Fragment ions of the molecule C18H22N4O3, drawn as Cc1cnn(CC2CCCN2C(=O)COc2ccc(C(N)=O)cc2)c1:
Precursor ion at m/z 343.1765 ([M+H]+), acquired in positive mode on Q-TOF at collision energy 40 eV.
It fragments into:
82.065, int 10; 83.073, int 17; 97.089, int 23; 125.084, int 100; 206.129, int 26; 218.118, int 17; 230.065, int 11; 261.124, int 22
Ion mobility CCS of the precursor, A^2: 173.3
